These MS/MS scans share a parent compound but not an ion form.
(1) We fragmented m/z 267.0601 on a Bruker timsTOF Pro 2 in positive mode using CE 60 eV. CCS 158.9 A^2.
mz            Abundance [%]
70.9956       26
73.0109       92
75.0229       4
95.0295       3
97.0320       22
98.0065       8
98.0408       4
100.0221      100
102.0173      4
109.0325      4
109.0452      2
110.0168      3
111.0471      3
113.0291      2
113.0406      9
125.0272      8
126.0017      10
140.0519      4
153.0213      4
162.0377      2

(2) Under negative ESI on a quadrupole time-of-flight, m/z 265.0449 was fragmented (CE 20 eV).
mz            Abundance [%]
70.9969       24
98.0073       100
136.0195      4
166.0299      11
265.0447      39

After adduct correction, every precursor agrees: 266.0528 from 267.0601 as [M+H]+, 266.0522 from 265.0449 as [M-H]-.
Formula	C12H11FN2O2S
Fragments	from the [M+H]+ precursor, 125.0272 C6H4FNO+; 113.0406 C6H6FO+; 100.0221 C4H6NS+; 98.0408 C5H5FN+; 75.0229 C6H3+
Smiles	COc1cc(NC(=O)c2scnc2C)ccc1F
Name	N-(4-fluoro-3-methoxyphenyl)-4-methyl-1,3-thiazole-5-carboxamide
